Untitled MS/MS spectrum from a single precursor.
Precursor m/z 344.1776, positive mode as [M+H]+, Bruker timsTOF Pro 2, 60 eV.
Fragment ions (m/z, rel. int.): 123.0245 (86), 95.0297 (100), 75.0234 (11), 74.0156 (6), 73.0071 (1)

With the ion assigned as [M+H]+, the free molecule has mass 344.1776 - 1.0073 = 343.1703.
formula_candidates=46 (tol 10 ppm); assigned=C19H22FN3O2; error=+2.1 ppm; rdbe=10
With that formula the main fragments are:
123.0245 C7H4FO+, loss of C12H19N3O
95.0297 C6H4F+, loss of C13H19N3O2
75.0234 C6H3+, loss of C13H20FN3O2
Fragment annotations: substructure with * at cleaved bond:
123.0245 *C(=O)c1ccc(F)cc1
95.0297 *c1ccc(F)cc1
75.0234 *c1ccc(*)cc1
Name: 5-[(3aS,6aS)-2-(4-fluorobenzoyl)-octahydrocyclopenta[c]pyrrol-3a-yl]-3-(propan-2-yl)-1,2,4-oxadiazole; Formula: C19H22FN3O2; SMILES: CC(C)c1noc(C23CCCC2CN(C(=O)c2ccc(F)cc2)C3)n1
